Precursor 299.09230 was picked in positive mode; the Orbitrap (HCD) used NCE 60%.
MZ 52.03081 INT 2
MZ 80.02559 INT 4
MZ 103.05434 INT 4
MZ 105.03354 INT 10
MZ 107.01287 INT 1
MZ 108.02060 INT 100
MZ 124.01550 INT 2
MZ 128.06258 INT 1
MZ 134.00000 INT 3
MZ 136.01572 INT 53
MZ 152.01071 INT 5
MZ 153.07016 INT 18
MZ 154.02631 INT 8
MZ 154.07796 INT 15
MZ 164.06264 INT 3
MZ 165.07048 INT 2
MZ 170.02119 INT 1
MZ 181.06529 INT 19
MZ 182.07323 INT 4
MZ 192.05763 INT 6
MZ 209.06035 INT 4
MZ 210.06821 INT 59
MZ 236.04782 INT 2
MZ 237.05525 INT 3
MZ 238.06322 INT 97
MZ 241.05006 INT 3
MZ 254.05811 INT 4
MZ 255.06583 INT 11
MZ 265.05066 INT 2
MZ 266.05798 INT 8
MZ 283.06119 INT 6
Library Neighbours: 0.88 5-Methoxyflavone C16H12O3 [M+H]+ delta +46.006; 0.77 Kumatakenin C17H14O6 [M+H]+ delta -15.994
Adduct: [M+H]+
Formula: C17H14O5
Precursor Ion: C17H15O5+
Np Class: Shikimates and Phenylpropanoids > Flavonoids
Smiles: COc1cc2oc(-c3ccccc3)cc(=O)c2c(O)c1OC
Name: Mosloflavone
